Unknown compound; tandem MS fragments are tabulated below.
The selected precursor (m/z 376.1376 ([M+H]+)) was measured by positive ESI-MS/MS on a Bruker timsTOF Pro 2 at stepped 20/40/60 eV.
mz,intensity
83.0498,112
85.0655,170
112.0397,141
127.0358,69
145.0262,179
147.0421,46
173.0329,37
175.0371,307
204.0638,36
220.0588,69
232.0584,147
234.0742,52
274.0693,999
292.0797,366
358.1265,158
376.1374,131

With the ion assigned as [M+H]+, the free molecule has mass 376.1376 - 1.0073 = 375.1303.
Mass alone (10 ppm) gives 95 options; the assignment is C17H20F3NO5, error +2.6 ppm, RDBE 7.
Top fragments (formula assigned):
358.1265 C17H19F3NO4+, loss of water (H2O)
292.0797 C12H13F3NO4+, loss of C5H8O
274.0693 C12H11F3NO3+, loss of C5H10O2
232.0584 C10H9F3NO2+, loss of C7H12O3
175.0371 C8H6F3O+, loss of C9H15NO4
145.0262 C7H4F3+, loss of C10H17NO5
85.0655 C5H9O+, loss of C12H12F3NO4
Parts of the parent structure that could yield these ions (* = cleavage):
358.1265 *C(=O)CCN(C(=O)COc1cccc(C(F)(F)F)c1)C1CCOCC1
292.0797 *N(CCC(=O)O)C(=O)COc1cccc(C(F)(F)F)c1
274.0693 *C(=O)CCN(*)C(=O)COc1cccc(C(F)(F)F)c1
232.0584 *CN(*)C(=O)COc1cccc(C(F)(F)F)c1
Output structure O=C(O)CCN(C(=O)COc1cccc(C(F)(F)F)c1)C1CCOCC1, formula C17H20F3NO5.
